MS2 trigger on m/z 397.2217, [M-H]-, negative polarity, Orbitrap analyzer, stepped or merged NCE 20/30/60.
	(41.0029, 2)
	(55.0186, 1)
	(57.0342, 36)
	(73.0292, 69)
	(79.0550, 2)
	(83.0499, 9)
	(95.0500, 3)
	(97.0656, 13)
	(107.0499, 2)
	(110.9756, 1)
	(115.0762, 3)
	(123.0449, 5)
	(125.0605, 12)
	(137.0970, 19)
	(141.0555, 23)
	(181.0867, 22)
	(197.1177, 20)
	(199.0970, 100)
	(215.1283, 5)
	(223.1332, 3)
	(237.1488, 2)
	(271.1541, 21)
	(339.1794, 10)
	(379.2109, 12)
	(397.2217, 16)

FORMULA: C21H34O7
RDBE: 5
CLASS: Dicarboxylic acids and derivatives
SMILES: CC(C(=O)O)C1CCC(CC(CC)OC(=O)C(C)C2CCC(CC(C)=O)O2)O1
